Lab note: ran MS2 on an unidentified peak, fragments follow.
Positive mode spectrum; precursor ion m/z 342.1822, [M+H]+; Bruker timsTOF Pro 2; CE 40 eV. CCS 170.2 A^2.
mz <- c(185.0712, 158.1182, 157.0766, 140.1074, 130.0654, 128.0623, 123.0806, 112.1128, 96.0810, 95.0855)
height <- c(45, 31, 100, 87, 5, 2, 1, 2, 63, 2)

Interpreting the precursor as [M+H]+ gives M = 342.1822 - 1.0073, i.e. 341.1749 Da.
Formula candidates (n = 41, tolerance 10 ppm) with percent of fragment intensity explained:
C19H23N3O3 +2.9 ppm, 100%
C9H21F2N9O3 +4.0 ppm, 99%
C13H24N7O2P +5.9 ppm, 87%
Chosen: C19H23N3O3. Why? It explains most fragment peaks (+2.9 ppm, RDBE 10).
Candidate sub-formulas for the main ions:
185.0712 C11H9N2O+, loss of C8H15NO2
158.1182 C8H16NO2+, loss of C11H8N2O
157.0766 C10H9N2+, loss of C9H15NO3
140.1074 C8H14NO+, loss of C11H10N2O2
96.0810 C6H10N+, loss of C13H14N2O3
Explained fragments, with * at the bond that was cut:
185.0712 *C(=O)Cc1ccc(-n2cccn2)cc1
158.1182 *N1CCCC(CCC(=O)O)C1
157.0766 *Cc1ccc(-n2cccn2)cc1
96.0810 *CC1CCCN(*)C1
The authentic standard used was 3-(1-{2-[4-(1H-pyrazol-1-yl)phenyl]acetyl}piperidin-3-yl)propanoic acid, C19H23N3O3, SMILES O=C(O)CCC1CCCN(C(=O)Cc2ccc(-n3cccn3)cc2)C1.
